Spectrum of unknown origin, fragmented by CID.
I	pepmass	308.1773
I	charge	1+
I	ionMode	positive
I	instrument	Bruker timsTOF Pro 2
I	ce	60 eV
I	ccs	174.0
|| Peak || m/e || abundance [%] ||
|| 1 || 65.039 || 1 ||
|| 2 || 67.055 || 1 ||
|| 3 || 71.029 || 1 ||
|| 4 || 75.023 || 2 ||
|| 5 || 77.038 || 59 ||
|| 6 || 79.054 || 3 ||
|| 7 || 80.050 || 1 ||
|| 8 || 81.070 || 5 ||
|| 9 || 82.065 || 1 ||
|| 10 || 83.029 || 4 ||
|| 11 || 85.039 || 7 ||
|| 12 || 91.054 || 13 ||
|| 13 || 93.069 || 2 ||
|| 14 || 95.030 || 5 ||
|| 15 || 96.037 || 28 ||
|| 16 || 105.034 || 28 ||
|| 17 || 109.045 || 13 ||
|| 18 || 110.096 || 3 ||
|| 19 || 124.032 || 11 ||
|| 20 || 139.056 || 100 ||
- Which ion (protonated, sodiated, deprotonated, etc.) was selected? [M+H]+
- What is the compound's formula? C16H22FN3O2
- Can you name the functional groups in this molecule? methoxy; primary amine; urea; benzene ring; pyrrolidine; aryl fluoride
- Best-matching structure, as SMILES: COc1ccc(CNC(=O)N2CC(N)C3(CCC3)C2)cc1F
- State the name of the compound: 8-amino-N-[(3-fluoro-4-methoxyphenyl)methyl]-6-azaspiro[3.4]octane-6-carboxamide
